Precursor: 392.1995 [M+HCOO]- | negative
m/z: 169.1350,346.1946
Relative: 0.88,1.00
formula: C19H26FN3O2
fragments: 346.1946 C19H25FN3O2-, 169.1350 C9H17N2O-
smiles: CCCNC(=O)C1CCCN(C(=O)NC2CCc3cc(F)ccc32)C1
instrument: Bruker timsTOF Pro 2
collision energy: 20 eV
ccs: 194.8
